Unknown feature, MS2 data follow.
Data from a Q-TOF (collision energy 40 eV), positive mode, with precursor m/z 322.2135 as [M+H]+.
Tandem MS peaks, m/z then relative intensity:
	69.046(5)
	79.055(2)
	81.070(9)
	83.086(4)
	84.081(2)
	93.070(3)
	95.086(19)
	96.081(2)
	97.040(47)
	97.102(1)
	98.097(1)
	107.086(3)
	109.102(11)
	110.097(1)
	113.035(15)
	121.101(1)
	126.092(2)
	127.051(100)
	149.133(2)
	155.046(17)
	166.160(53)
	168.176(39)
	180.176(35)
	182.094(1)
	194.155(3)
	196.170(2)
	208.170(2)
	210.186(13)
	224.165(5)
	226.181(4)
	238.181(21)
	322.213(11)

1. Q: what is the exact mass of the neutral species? 321.2052
2. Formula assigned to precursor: C17H28N3O3+
3. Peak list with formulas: 238.181 C14H24NO2+, 180.176 C12H22N+, 168.176 C11H22N+, 166.160 C11H20N+, 155.046 C6H7N2O3+, 127.051 C5H7N2O2+, 97.040 C4H5N2O+, 95.086 C7H11+
4. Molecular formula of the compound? C17H27N3O3
5. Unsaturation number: 6
6. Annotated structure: Cc1noc(COCC(=O)N2CCCC3(CCCCCC3)C2)n1
